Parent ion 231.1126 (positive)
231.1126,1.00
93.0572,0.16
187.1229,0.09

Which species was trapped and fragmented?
[M+H]+
Which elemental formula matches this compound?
C13H14N2O2
Annotate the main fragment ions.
187.1229 C12H15N2+; 93.0572 C6H7N+
Which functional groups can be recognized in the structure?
carboxylic acid; pyridine
Write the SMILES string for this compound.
Cc1cc(C(=O)O)c(C)n1Cc1ccncc1
Instrument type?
Orbitrap ID-X
Energy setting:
NCE 20
